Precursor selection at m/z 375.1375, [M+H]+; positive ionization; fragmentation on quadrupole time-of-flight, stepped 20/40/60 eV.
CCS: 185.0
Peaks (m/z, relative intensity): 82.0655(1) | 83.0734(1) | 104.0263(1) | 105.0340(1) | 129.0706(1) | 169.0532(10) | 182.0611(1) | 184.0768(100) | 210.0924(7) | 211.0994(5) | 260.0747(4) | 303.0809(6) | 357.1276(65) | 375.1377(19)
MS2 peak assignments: 357.1276 C19H21N2O3S+; 303.0809 C15H15N2O3S+; 210.0924 C14H12NO+
Suggest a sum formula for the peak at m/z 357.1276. C19H21N2O3S+
So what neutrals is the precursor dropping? H2O (water) to 357.1276
Deduce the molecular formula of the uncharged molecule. C19H22N2O4S
Deduced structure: C(=O)(c1cccc(S(=O)(=O)N2CCCC(O)C2)c1)N(C)c1ccccc1
Name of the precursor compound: 3-[(3-hydroxypiperidin-1-yl)sulfonyl]-N-methyl-N-phenylbenzamide
